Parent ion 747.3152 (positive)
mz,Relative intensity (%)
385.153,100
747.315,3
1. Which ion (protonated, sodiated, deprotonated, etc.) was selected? [2M+Na]+
2. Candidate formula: C22H22N2O3
3. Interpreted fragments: 385.153 C22H22N2NaO3+
4. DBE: 13
5. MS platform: Bruker timsTOF Pro 2
6. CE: 20 eV
7. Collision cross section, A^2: 257.9
